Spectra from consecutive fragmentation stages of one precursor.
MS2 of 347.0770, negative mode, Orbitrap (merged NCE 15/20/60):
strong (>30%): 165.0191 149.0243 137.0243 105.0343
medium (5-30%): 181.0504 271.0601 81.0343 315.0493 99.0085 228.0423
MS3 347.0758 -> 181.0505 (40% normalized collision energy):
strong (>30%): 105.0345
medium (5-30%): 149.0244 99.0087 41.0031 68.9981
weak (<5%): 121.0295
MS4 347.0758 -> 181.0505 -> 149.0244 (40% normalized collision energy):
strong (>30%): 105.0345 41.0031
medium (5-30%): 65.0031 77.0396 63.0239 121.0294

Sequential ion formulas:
C17H15O8- -(C8H6O4)-> C9H9O4- -(CH4O)-> C8H5O3-
{"adduct": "[M-H]-", "formula": "C17H16O8", "smiles": "COC(=O)c1c(O)cc(C)cc1Oc1c(OC)cc(O)cc1C(=O)O"}
